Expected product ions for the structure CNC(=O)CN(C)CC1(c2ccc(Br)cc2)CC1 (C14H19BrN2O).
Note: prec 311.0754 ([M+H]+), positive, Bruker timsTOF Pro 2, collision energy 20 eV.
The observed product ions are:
**mid, 5-30%** 129.070 [C10H9+], 180.965 [C8H6Br+], 252.038 [C12H15BrN+]
**high, above 30% of base peak** 103.087 [C4H11N2O+], 130.078 [C10H10+], 208.996 [C10H10Br+], 311.076 [C14H20BrN2O+]
